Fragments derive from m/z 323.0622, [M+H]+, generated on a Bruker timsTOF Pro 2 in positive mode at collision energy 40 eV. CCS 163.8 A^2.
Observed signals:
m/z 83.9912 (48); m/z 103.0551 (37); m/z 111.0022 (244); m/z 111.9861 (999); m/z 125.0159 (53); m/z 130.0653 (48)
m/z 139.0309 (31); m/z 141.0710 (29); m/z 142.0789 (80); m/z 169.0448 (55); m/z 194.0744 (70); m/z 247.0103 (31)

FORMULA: C15H15ClN2O2S
FRAGMENTS: 194.0744 C11H13ClN+, 142.0789 C11H10+, 111.9861 C4H2NOS+
SMILES: CC1COC(c2cccc(Cl)c2)CN1C(=O)c1cscn1
